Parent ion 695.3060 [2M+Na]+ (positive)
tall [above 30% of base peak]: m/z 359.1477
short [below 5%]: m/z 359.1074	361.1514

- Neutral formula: C19H20N4O2
- Major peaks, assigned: 359.1477 C19H20N4NaO2+
- Instrument: Bruker timsTOF Pro 2
- Collision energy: 40 eV
- CCS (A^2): 257.9
